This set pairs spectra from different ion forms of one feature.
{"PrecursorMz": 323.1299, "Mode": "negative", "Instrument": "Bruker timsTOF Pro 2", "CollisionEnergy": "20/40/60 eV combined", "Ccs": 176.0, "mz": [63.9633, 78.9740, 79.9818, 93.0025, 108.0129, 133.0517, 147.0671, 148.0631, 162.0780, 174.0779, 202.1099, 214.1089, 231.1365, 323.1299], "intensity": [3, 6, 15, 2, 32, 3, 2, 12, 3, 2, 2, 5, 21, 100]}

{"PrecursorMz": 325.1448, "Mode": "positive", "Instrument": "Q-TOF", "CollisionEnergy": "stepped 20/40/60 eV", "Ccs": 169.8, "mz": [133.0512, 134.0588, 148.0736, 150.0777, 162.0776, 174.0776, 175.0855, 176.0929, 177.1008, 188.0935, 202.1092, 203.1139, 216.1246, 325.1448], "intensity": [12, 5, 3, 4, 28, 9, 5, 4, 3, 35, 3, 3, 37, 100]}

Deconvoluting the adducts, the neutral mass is 324.1372 from 323.1299 as [M-H]-, 324.1375 from 325.1448 as [M+H]+.
- What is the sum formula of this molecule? C13H20N6O2S
- List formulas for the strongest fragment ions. from the [M+H]+ precursor, 216.1246 C11H14N5+, 188.0935 C9H10N5+, 174.0776 C8H8N5+, 162.0776 C7H8N5+, 133.0512 C6H5N4+
- Report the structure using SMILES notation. CCS(=O)(=O)NC1CCCN(c2ncnc3c2cnn3C)C1
